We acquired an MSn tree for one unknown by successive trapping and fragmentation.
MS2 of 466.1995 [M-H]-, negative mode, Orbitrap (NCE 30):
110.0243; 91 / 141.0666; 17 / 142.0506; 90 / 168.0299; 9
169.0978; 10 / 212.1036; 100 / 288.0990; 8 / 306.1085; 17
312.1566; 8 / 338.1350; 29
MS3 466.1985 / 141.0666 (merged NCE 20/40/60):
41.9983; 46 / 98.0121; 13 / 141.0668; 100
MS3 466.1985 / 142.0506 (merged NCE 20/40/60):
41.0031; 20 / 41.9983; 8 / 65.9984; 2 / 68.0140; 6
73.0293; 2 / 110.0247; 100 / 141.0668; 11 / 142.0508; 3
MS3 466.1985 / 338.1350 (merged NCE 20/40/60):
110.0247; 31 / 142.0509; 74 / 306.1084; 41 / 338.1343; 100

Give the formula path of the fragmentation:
C22H29FN3O7-, minus C16H20FNO5 gives C6H9N2O2-
C22H29FN3O7-, minus C16H21FN2O4 gives C6H8NO3-
C22H29FN3O7-, minus C7H9FO gives C15H20N3O6-
Deduce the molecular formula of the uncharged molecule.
C22H30FN3O7
Deduced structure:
COC(=O)CC(NC(=O)C(C)NC(=O)C(NC(=O)OCc1ccccc1)C(C)C)C(=O)CF
